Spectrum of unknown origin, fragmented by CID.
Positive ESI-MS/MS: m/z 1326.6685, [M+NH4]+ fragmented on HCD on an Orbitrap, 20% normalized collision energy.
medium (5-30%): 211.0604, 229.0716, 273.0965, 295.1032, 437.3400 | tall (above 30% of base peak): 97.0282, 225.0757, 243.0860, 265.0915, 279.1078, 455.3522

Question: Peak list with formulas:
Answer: 279.1078 C11H19O8+; 265.0915 C10H17O8+; 97.0282 C5H5O2+
Question: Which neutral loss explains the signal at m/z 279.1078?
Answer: C51H85NO21
Question: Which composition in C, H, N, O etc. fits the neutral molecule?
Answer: C62H100O29
Question: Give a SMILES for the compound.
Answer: CC1OC(OC2C(OC(=O)C34CCC(C)(C)CC3C3=CCC5C6(C)CCC(OC7OC(COC8OCC(O)C(O)C8O)C(O)C(O)C7O)C(C)(C)C6CCC5(C)C3(C)CC4O)OCC(O)C2O)C(O)C(O)C1OC1OCC(O)C(OC2OCC(O)C(O)C2O)C1O
Question: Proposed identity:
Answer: Astersaponin F
Question: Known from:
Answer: Aster tataricus
